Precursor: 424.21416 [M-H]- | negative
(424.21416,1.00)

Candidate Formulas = C26H27N5O (-0.3 ppm), C23H36FNOS2 (-1.9 ppm), C17H33ClFN5O4 (+2.2 ppm), C17H33ClF5N3O (-4.2 ppm), C20H32ClN5O3 (+4.9 ppm); 37 CHNOPSFCl formulas within 5 ppm
Formula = C26H27N5O
Instrument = Orbitrap ID-X
Collision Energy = NCE 20%
